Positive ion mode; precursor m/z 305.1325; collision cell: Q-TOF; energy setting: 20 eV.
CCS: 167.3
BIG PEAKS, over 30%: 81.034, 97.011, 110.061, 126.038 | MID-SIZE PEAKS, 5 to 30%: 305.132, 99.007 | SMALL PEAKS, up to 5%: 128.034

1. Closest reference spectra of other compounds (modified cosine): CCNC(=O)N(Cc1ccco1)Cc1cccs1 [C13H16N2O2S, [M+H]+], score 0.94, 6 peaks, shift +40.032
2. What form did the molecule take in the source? [M+H]+
3. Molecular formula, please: C16H20N2O2S
4. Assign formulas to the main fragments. 126.038 C6H8NS+, 110.061 C6H8NO+, 97.011 C5H5S+, 81.034 C5H5O+
5. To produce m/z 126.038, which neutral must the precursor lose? C10H13NO2
6. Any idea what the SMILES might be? O=C(NC1CCCC1)N(Cc1ccco1)Cc1cccs1
7. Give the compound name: 3-cyclopentyl-1-[(furan-2-yl)methyl]-1-[(thiophen-2-yl)methyl]urea
